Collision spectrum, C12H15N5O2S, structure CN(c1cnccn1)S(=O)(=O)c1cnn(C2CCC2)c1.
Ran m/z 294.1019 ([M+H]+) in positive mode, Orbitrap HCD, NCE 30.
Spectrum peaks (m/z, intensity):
dominant [> 30 %]: 109.0633 [C5H7N3+] / 185.0379 [C7H9N2O2S+] / 294.1024 [C12H16N5O2S+]. intermediate [5–30 %]: 55.0542 [C4H7+] / 80.0369 [C4H4N2+] / 81.0446 [C4H5N2+] / 108.0555 [C5H6N3+] / 121.0759 [C7H9N2+] / 203.0484. minor [≤ 5 %]: 172.0173 [C5H6N3O2S+].
